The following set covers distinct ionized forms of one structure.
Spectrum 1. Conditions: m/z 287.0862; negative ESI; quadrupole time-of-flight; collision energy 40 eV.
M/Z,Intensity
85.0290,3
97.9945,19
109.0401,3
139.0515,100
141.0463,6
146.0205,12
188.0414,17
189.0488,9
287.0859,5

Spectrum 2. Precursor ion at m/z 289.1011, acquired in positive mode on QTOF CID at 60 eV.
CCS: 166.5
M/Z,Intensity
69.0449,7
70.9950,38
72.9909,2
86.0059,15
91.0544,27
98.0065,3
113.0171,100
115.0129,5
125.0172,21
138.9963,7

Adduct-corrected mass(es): 288.0935 from 287.0862 as [M-H]-, 288.0938 from 289.1011 as [M+H]+.
Q: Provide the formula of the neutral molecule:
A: C15H16N2O2S
Q: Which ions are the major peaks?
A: from the [M-H]- precursor, 189.0488 C10H9N2S-, 188.0414 C10H8N2S-, 97.9945 C3H2N2S-
Q: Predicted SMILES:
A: O=C(Nc1nc(Cc2ccccc2)cs1)C1CCOC1
